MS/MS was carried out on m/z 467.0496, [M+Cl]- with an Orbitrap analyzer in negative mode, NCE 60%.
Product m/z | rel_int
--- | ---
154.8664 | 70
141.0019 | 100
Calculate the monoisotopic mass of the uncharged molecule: 432.0797. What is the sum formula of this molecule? C19H21BrN4O3.
